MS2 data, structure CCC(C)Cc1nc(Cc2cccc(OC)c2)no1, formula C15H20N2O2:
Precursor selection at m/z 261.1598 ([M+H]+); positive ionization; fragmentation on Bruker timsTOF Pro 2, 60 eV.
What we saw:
#mz,I(rel)
148.0637,26
132.0684,20
120.0680,62
119.0609,100
104.0498,20
93.0577,34
91.0548,21
78.0466,21
